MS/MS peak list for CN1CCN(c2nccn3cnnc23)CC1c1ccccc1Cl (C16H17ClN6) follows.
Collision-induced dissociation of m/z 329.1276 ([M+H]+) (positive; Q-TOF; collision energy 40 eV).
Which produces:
94.040 3
108.056 3
121.051 11 C5H5N4+
135.067 20
136.064 5
137.016 2 C8H6Cl+
160.062 3 C7H6N5+
162.078 100 C7H8N5+
168.060 4 C9H11ClN+
194.073 5 C11H13ClN+
209.083 8
236.094 8 C13H10N5+
245.058 4
272.070 18 C13H11ClN5+
298.086 7 C15H13ClN5+
